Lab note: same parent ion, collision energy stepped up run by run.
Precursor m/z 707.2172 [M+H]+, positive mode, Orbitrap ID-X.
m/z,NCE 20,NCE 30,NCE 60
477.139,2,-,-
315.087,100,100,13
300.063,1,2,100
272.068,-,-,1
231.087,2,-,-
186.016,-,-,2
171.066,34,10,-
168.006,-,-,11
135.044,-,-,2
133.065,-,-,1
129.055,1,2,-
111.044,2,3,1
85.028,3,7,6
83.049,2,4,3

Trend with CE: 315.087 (C17H15O6+) dominant early, 300.063 (C16H12O6+) dominant late.
Fragment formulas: 315.087 C17H15O6+; 300.063 C16H12O6+; 171.066 C8H11O4+; 168.006 C7H4O5+. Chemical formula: C33H38O17. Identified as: Isolinariinn C. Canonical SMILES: COc1ccc(-c2cc(=O)c3c(O)c(OC)c(OC4OC(COC5OC(C)C(O)C(OC(C)=O)C5OC(C)=O)C(O)C(O)C4O)cc3o2)cc1.
